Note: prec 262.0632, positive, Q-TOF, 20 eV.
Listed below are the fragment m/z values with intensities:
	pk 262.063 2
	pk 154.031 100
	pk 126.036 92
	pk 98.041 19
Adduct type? [M+H]+
What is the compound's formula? C12H8FN3O3
Which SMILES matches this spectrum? O=c1ccc(F)cn1Cc1nc(-c2ccoc2)no1
